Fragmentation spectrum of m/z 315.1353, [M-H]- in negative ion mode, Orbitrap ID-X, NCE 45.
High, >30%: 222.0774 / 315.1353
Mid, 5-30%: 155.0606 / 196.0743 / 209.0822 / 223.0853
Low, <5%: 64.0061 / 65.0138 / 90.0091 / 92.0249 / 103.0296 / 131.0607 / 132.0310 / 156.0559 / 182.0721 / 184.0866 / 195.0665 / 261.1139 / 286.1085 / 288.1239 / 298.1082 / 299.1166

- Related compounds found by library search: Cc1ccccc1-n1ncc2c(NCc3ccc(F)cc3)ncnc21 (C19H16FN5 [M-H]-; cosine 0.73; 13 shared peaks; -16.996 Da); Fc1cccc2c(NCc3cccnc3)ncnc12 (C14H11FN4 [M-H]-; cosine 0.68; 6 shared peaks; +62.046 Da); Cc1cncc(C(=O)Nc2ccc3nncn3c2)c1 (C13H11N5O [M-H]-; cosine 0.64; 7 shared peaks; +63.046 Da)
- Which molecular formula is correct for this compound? C18H16N6
- Formula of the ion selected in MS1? C18H15N6-
- Annotated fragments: 223.0853 C12H9N5-; 222.0774 C12H8N5-; 209.0822 C12H9N4-; 196.0743 C11H8N4-; 195.0665 C11H7N4-
- Candidate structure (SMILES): c1nn(-c2cccc(C)c2)c2ncnc(NCc3cccnc3)c12
